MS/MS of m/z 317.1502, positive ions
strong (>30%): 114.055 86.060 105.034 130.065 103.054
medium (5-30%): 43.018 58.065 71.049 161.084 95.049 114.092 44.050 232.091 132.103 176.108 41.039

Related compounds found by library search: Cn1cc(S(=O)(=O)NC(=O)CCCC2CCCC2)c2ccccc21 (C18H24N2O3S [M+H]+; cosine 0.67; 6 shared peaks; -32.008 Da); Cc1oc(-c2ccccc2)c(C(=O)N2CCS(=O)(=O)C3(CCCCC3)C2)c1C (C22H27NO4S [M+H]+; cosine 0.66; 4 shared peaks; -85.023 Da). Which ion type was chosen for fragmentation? [M+H]+. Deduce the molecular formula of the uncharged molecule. C17H20N2O4. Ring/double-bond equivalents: 9. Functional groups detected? amide, alcohol, benzene ring, morpholine. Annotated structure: O=C(Cc1cc(-c2ccccc2)on1)N1CCOCC1CCO. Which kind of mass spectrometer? Orbitrap ID-X. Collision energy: 60% (normalized).
